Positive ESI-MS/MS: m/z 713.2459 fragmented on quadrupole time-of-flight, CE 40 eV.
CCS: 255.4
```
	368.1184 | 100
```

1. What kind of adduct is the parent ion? [2M+Na]+
2. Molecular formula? C18H17F2N3O2
